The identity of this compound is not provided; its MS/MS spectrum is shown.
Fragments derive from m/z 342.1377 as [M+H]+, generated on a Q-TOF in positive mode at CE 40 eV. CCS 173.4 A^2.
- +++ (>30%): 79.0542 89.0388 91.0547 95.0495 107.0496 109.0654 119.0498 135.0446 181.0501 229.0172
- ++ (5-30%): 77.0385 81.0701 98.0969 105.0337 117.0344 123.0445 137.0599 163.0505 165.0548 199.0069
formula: C16H23NO5S
groups: carboxylic acid; methoxy; sulfonamide; benzene ring; pyrrolidine
smiles: COc1ccc(CC(=O)O)cc1S(=O)(=O)N1CCCC1C(C)C
